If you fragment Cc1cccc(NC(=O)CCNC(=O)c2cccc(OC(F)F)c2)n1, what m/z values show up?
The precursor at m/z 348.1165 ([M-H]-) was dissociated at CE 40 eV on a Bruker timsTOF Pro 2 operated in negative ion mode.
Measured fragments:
186.0378:6[C8H6F2NO2-] 161.0723:33[C9H9N2O-] 136.0392:2[C7H6NO2-] 107.0623:100
CCS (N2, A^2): 178.2
